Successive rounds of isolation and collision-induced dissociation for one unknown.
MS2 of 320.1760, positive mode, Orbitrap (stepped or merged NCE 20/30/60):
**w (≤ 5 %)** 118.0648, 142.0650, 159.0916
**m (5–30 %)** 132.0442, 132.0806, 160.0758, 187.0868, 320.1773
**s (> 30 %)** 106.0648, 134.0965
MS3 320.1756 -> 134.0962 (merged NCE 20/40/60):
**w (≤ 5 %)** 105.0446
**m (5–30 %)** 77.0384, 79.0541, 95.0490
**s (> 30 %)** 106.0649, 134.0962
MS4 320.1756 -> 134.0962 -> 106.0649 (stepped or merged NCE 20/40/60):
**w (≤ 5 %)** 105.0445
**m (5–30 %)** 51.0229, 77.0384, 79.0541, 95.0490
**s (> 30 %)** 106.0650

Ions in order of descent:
C20H22N3O+ -(C11H10N2O)-> C9H12N+ -(C2H4)-> C7H8N+
Precursor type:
[M+H]+
Molecular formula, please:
C20H21N3O
Inferred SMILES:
CCn1cc(NC(=O)N2CCCc3ccccc32)c2ccccc21
